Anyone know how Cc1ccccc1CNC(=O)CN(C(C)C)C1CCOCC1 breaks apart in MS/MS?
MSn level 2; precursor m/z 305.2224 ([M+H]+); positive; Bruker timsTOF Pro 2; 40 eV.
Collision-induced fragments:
105.0705/100
112.1127/15
156.1391/13
114.0924/3
103.0550/3
79.0549/2
77.0391/2
